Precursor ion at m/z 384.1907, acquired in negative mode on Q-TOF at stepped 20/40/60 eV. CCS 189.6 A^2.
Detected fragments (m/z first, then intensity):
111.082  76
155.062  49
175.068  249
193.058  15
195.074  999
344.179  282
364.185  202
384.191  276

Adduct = [M-H]-
Neutral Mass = 385.1977
Formula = C19H26F3N3O2
Fragments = 364.185 C19H24F2N3O2-, 344.179 C19H23FN3O2-, 195.074 C10H9F2N2-, 175.068 C10H8FN2-, 111.082 C7H11O-
Smiles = Cc1nc2c(c(C(F)(F)F)n1)CC(C(=O)NCC1(CO)CCCCC1)CC2
